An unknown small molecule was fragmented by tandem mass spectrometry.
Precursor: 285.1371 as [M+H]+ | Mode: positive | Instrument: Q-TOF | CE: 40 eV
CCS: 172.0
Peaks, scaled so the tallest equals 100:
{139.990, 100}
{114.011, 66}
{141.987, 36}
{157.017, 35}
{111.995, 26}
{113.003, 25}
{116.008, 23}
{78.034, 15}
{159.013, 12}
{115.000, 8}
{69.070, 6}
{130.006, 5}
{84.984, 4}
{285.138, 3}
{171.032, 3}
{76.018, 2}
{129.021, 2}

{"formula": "C14H21ClN2O2", "smiles": "CCC(CC)(CCO)CNC(=O)c1ccncc1Cl"}
